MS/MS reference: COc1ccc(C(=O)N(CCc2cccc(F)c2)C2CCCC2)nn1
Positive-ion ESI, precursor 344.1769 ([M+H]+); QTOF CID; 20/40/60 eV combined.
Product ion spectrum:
276.1160 100
123.0610 36
103.0548 24
137.0351 20
109.0402 16
258.1045 10
77.0394 6
344.1778 6
81.0455 5
82.0296 3
154.0618 3
Ion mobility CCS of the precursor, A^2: 175.6
